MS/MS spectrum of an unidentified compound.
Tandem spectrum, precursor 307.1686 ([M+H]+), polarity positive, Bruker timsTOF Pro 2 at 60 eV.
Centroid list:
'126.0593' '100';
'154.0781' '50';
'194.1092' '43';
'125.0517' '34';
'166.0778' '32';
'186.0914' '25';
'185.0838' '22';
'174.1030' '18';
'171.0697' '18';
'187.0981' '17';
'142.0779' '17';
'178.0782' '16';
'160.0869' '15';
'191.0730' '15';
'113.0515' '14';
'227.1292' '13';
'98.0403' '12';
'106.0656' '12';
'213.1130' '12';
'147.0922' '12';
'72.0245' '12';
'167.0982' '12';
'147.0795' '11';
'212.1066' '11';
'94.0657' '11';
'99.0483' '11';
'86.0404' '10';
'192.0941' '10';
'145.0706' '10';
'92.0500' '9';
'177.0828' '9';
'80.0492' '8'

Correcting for [M+H]+, the parent compound comes out at 307.1686 - 1.0073 = 306.1613 Da.
25 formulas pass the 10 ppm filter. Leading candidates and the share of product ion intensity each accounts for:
C11H20F2N6O2 -0.8 ppm, 66%
C14H19FN6O +2.9 ppm, 95%
C17H18N6 +6.6 ppm, 61%
C11H23FN6OS -8.1 ppm, 64%
C9H22N8O2S +8.8 ppm, 71%
m/z 174.1030 -> C10H12N3+ (from C14H19FN6O); no match within C9H22N8O2S.
Fragment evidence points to C14H19FN6O; deviation +2.9 ppm, 8 rings plus double bonds.
Top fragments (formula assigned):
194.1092 C10H13FN3+, loss of C4H7N3O
178.0782 C9H9FN3+, loss of C5H11N3O
174.1030 C10H12N3+, loss of C4H8FN3O
166.0778 C8H9FN3+, loss of C6H11N3O
160.0869 C9H10N3+, loss of C5H10FN3O
154.0781 C7H9FN3+, loss of C7H11N3O
142.0779 C6H9FN3+, loss of C8H11N3O
126.0593 C6H7FN2+, loss of C8H13N4O
125.0517 C6H6FN2+, loss of C8H14N4O
Fragment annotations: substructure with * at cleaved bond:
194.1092 *C1CN(c2nc(C)nc(C)c2F)CC1*
166.0778 *CN(C*)c1nc(C)nc(C)c1F
142.0779 *N(*)c1nc(C)nc(C)c1F
126.0593 *c1nc(C)nc(C)c1F
Assigned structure Cc1nc(C)nc(N2CC(OC)C(c3cn(C)nn3)C2)c1F; molecular formula C14H19FN6O.
